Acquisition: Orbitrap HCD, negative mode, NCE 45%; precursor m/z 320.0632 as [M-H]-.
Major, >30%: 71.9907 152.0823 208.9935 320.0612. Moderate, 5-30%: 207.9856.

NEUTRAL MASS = 321.0703
FORMULA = C15H16ClN3OS
GROUPS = amide, tertiary amine, benzene ring, pyrrolidine, thiazole, aryl chloride
SMILES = O=C(CN1CCCC1)Nc1nc(-c2ccc(Cl)cc2)cs1
